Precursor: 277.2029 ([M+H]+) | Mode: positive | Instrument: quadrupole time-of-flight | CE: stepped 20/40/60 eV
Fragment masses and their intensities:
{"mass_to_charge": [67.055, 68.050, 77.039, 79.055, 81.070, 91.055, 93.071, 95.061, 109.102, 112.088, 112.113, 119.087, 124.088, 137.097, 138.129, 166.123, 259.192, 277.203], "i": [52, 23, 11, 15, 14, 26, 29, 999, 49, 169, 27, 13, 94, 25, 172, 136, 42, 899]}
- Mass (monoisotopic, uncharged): 276.1950
- Calculated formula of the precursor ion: C15H25N4O+
- Note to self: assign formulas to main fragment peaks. 166.123 C10H16NO+; 138.129 C9H16N+; 124.088 C6H10N3+; 112.088 C5H10N3+; 95.061 C5H7N2+
- Can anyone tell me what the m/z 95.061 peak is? C5H7N2+
- Mass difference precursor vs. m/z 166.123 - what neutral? C5H9N3
- Which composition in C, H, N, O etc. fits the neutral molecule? C15H24N4O
- How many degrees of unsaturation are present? 6
- What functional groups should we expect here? amide; secondary amine; pyrrolidine; imidazole
- Output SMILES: Cn1cnc(CNC(=O)C2CNCC23CCCCC3)c1
